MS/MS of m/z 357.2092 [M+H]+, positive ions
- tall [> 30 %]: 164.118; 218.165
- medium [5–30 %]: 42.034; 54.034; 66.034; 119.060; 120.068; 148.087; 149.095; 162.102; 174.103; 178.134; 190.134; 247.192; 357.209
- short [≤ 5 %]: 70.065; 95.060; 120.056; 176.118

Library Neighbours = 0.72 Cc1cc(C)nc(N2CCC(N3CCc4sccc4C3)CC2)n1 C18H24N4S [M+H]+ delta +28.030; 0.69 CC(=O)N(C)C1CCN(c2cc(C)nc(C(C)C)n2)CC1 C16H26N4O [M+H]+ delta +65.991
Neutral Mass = 356.2024
Formula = C17H26F2N4O2
Fragments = 247.192 C14H23N4+, 218.165 C13H20N3+, 190.134 C11H16N3+, 178.134 C10H16N3+, 164.118 C9H14N3+, 149.095 C8H11N3+, 54.034 C3H4N+, 42.034 C2H4N+
Smiles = Cc1cc(N2CCC(N(C)C(=O)COC(F)F)CC2)nc(C(C)C)n1
Instrument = Orbitrap ID-X, MSn scans merged into one pseudo-MS2
Collision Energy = stepped or merged NCE 20/40/60
